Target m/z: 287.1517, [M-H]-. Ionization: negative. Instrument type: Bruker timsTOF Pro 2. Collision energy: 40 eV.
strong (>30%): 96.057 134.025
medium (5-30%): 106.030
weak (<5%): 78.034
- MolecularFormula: C15H20N4O2
- Assigned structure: c1(C)nc(C)n(CC(C)C(=O)Nc2ccc(OC)cc2)n1
